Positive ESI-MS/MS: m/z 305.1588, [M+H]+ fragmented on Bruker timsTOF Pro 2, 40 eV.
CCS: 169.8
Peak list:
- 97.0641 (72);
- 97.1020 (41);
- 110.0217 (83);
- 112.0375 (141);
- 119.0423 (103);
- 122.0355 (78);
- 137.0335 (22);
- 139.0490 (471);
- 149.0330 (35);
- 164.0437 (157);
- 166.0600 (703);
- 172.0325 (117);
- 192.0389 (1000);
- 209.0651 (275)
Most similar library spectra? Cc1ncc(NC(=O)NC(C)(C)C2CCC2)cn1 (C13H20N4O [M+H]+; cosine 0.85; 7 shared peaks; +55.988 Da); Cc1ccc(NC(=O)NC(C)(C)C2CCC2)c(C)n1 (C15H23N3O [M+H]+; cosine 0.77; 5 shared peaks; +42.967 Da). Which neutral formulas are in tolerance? C13H19F3N4O (+1.4 ppm), C11H16N10O (+2.2 ppm), C15H20N4O3 (-6.6 ppm); 23 CHNOPSFCl formulas within 10 ppm. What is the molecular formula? C13H19F3N4O. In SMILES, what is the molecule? CC1(CNC(=O)Nc2cnn(CC(F)(F)F)c2)CCCC1.
